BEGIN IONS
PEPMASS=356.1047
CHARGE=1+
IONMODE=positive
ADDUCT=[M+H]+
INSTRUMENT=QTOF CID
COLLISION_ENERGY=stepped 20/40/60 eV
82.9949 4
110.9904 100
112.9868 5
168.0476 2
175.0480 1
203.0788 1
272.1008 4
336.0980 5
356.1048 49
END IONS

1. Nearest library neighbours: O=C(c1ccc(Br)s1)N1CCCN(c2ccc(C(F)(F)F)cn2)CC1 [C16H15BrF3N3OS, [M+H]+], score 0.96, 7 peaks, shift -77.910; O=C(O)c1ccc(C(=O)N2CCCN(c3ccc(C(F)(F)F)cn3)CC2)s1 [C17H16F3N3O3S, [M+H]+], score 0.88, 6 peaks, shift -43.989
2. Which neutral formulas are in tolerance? C19H18NO4P (+0.2 ppm), C16H16F3N3OS (+2.3 ppm), C21H13F4N (-2.8 ppm); 99 CHNOPSFCl formulas within 10 ppm
3. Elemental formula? C16H16F3N3OS
4. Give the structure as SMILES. O=C(c1cccs1)N1CCCN(c2ccc(C(F)(F)F)cn2)CC1
5. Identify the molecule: 1-(thiophene-2-carbonyl)-4-[5-(trifluoromethyl)pyridin-2-yl]-1,4-diazepane
